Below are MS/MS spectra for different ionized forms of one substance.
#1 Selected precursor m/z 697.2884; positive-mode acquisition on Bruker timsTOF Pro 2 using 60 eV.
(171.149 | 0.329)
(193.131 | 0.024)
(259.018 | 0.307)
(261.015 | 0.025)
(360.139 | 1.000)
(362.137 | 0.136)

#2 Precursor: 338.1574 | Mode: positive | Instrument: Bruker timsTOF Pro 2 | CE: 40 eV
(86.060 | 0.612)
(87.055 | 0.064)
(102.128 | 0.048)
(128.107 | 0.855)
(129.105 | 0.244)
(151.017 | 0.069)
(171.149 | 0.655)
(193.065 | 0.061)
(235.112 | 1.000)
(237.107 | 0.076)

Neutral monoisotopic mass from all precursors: 337.1496 from 697.2884 as [2M+Na]+; 337.1501 from 338.1574 as [M+H]+.
Q: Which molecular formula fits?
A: C13H27N3O3S2
Q: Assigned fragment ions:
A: from the [M+H]+ precursor, 235.112 C9H19N2O3S+, 171.149 C9H19N2O+, 151.017 C3H7N2O3S+, 128.107 C7H14NO+, 86.060 C4H8NO+
Q: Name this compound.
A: 3,3-dipropyl-1-[2-(thiomorpholine-4-sulfonyl)ethyl]urea
Q: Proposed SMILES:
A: CCCN(CCC)C(=O)NCCS(=O)(=O)N1CCSCC1
